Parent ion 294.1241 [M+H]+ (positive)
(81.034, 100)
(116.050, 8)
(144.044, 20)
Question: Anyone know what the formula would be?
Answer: C17H15N3O2
Question: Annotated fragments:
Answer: 144.044 C9H6NO+; 116.050 C8H6N+; 81.034 C5H5O+
Question: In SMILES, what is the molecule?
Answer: N#CCCN(Cc1ccco1)C(=O)c1ccc2cc[nH]c2c1
Question: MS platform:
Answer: Bruker timsTOF Pro 2
Question: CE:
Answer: 40 eV
Question: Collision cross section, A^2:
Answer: 168.2
